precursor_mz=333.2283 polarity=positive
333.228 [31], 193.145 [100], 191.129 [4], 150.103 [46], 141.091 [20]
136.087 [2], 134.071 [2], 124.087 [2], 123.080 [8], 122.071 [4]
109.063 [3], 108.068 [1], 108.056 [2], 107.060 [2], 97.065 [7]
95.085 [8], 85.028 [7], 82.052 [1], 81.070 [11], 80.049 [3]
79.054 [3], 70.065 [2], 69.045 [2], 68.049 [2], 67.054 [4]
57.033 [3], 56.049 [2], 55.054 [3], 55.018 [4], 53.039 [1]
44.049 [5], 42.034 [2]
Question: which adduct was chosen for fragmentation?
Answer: [M+H]+
Question: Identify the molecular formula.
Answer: C18H28N4O2
Question: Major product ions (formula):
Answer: 193.145 C10H17N4+, 150.103 C8H12N3+, 141.091 C8H13O2+, 123.080 C8H11O+, 81.070 C6H9+
Question: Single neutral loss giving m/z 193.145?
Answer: C8H12O2
Question: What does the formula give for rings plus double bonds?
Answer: 7
Question: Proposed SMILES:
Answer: O=C(CCC1CCCCO1)N1CCN(c2cc(C3CC3)[nH]n2)CC1
Question: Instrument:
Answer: Orbitrap ID-X, MSn scans merged into one pseudo-MS2
Question: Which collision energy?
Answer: NCE 20/30/40/60 merged
